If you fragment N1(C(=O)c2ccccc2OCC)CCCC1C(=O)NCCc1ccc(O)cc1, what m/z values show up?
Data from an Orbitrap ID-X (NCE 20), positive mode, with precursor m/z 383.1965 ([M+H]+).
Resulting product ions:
strong (>30%): 149.060 [C9H9O2+] 218.118 [C13H16NO2+] 246.113 [C14H16NO3+]
weak (<5%): 121.065 [C8H9O+]
